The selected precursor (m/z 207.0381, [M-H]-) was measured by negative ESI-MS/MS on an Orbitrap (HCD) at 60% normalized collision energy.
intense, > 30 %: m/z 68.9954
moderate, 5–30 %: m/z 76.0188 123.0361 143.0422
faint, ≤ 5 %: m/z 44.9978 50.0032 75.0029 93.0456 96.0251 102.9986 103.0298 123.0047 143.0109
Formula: C7H7F3N2O2
Groups: carboxylic acid; pyrazole; trifluoromethyl
Smiles: Cc1cc(C(F)(F)F)nn1CC(=O)O
